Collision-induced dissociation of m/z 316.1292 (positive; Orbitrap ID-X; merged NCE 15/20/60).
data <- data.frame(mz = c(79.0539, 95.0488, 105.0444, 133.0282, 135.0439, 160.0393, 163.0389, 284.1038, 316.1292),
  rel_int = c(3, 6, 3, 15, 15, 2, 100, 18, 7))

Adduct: [M+H]+
Neutral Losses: CH4O (methanol) to 284.1038
Formula: C16H17N3O4
Groups: ester; amide; methoxy; benzene ring; pyrrolidine
Smiles: O(C)C(=O)c1ccccc1C(=O)N1CCCC1c1nc(C)no1
